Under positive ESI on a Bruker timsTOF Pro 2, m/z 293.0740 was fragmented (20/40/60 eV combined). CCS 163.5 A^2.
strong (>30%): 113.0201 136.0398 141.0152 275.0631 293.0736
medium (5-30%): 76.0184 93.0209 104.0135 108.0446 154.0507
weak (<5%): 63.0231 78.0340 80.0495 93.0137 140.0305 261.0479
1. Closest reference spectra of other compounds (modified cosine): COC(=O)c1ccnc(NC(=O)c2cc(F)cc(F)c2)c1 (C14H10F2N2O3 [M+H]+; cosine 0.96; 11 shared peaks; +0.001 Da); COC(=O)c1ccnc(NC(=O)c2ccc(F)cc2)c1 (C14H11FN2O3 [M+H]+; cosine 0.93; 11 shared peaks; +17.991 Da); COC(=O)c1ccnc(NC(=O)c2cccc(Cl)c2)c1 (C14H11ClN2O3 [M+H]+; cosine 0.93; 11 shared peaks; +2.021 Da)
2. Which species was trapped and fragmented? [M+H]+
3. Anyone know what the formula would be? C14H10F2N2O3
4. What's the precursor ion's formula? C14H11F2N2O3+
5. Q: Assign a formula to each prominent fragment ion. 275.0631 C14H9F2N2O2+, 141.0152 C7H3F2O+, 136.0398 C7H6NO2+, 113.0201 C6H3F2+, 108.0446 C6H6NO+
6. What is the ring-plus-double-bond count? 10
7. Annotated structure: COC(=O)c1ccnc(NC(=O)c2ccc(F)c(F)c2)c1
8. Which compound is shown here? methyl 2-(3,4-difluorobenzamido)pyridine-4-carboxylate
